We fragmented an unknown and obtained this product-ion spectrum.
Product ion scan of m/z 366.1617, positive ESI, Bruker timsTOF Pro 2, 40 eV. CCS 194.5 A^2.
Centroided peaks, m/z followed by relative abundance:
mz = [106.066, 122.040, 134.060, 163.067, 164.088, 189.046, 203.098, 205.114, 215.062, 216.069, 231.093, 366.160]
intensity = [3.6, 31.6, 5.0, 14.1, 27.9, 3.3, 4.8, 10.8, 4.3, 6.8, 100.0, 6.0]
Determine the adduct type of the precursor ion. [M+H]+. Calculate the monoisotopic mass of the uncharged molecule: 365.1540. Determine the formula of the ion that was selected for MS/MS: C21H21FN3O2+. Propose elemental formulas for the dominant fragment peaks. 231.093 C13H12FN2O+, 205.114 C12H14FN2+, 163.067 C9H8FN2+. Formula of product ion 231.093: C13H12FN2O+. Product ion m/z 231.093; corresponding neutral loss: C8H9NO. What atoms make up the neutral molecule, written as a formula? C21H20FN3O2. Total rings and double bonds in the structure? 13. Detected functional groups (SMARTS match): amide; benzene ring; pyrazole; aryl fluoride. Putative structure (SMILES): CC(C)c1c(C(=O)Nc2ccc3c(c2)COC3)cnn1-c1ccc(F)cc1.
